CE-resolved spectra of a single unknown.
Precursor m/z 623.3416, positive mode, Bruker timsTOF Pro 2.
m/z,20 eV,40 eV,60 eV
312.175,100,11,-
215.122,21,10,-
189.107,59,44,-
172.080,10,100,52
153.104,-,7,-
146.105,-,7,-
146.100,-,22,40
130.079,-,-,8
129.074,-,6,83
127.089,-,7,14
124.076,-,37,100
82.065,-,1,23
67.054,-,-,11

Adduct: [2M+H]+
Formula: C15H25N3O2S
Smiles: CCSC1CCC(NC(=O)NC(C)c2c(C)noc2C)C1
